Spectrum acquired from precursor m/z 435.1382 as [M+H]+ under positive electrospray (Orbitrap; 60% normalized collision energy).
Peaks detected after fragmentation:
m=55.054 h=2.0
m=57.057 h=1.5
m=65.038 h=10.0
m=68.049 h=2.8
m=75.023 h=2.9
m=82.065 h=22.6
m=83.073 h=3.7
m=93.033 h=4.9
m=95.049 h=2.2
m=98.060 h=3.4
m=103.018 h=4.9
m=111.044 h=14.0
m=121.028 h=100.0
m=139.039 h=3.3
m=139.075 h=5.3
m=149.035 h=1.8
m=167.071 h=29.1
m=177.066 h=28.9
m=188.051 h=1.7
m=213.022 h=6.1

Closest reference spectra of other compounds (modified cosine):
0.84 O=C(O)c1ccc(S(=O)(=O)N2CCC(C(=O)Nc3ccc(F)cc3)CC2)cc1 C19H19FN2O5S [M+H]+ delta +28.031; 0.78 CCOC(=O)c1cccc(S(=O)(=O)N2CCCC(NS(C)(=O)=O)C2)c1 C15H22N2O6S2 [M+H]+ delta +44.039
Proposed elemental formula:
C21H23FN2O5S
RDB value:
11
Elucidated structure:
O=C(OCC)c1cccc(S(=O)(=O)N2CCC(C(=O)Nc3ccc(F)cc3)CC2)c1
